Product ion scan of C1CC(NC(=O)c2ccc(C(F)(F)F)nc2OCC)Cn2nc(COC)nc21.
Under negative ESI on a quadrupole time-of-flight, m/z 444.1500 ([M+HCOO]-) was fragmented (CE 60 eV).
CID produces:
370.1120/3; 164.0815/6; 162.0171/100; 160.0378/6; 146.0228/7; 130.0288/3; 126.0163/23; 106.0087/8; 92.0144/2
Ion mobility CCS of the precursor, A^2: 206.6
